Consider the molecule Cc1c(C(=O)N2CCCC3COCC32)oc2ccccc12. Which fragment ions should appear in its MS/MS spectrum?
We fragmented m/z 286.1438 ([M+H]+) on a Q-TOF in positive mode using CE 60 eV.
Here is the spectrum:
103.054 100%, 77.039 58%, 159.045 58%, 131.050 12%, 115.054 11%, 102.047 6%, 91.054 4%
CCS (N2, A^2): 164.2
